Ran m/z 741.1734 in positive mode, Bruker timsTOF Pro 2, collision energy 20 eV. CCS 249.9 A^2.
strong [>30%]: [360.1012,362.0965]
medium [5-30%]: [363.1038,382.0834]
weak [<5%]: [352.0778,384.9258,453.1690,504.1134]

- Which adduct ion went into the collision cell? [2M+Na]+
- What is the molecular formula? C19H18ClNO4
- Precursor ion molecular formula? C38H36Cl2N2NaO8+
- In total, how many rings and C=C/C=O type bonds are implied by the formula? 11
